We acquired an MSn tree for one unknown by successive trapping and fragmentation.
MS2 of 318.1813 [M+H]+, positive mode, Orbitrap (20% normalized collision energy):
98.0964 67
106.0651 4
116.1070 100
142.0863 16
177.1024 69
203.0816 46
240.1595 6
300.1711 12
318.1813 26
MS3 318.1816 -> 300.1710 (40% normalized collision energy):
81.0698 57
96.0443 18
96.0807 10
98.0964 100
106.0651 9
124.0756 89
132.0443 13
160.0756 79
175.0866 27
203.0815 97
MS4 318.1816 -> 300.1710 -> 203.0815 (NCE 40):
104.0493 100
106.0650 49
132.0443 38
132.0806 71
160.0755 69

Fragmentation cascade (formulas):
C17H24N3O3+ -(H2O)-> C17H22N3O2+ -(C6H11N)-> C11H11N2O2+
1. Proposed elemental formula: C17H23N3O3
2. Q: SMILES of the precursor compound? CC1(O)CCCN(C(=O)NC2CCN(c3ccccc3)C2=O)C1
